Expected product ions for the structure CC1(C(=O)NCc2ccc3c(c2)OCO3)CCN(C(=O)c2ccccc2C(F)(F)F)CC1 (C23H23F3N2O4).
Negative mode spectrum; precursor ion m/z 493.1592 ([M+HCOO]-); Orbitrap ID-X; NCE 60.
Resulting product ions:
{"Mz": [145.026, 44.998, 41.998, 189.016],
 "abundance": [100, 75, 7, 5],
 "ion": ["", "CHO2-", "CNO-", ""]}
